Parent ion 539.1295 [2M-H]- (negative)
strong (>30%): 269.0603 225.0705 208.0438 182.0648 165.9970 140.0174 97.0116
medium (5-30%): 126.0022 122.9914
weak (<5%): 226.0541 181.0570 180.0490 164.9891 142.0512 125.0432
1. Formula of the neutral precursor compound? C11H14N2O4S
2. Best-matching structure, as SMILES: CCCN(CC(=O)O)C(=O)c1ccc(C(N)=O)s1
3. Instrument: Bruker timsTOF Pro 2
4. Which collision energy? 40 eV
5. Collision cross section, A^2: 216.7
